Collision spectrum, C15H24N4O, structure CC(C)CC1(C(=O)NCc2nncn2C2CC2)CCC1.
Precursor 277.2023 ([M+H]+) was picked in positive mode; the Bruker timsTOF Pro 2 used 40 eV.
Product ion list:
67.054:3[C5H7+] 69.070:100[C5H9+] 70.040:5[C2H4N3+] 83.085:2[C6H11+] 97.052:5[C3H5N4+] 110.072:49[C5H8N3+] 111.117:5[C8H15+] 122.072:33[C6H8N3+] 139.098:45[C6H11N4+]
